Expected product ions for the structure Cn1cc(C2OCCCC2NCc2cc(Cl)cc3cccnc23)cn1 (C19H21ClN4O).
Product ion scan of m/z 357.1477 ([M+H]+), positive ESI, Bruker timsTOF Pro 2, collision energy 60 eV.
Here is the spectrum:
* [176.0268] 19
* [165.1032] 7
* [141.0578] 20
* [137.0717] 15
* [136.0875] 4
* [123.0556] 5
* [109.0765] 20
* [109.0400] 3
* [95.0606] 100
* [83.0618] 4
* [82.0656] 6
Ion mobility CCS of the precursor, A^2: 182.1
